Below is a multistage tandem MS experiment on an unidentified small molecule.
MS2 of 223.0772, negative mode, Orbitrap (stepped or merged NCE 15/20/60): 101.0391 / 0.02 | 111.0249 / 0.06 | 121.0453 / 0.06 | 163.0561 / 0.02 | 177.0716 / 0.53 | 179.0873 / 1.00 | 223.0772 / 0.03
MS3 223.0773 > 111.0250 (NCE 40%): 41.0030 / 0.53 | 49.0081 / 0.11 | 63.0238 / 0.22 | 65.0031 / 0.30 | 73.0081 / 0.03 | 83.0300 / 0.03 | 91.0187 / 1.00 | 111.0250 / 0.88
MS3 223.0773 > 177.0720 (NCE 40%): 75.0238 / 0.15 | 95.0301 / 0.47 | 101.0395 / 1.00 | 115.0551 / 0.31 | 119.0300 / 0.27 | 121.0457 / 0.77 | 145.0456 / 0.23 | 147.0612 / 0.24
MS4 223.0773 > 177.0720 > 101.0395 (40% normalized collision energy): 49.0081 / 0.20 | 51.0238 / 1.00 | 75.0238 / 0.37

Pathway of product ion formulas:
C12H12FO3- -(CH2O2)-> C11H10FO- -(C3H5FO)-> C8H5-
1. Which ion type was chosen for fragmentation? [M-H]-
2. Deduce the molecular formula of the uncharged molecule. C12H13FO3
3. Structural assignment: O=C(O)C1(c2cccc(F)c2)CCOCC1
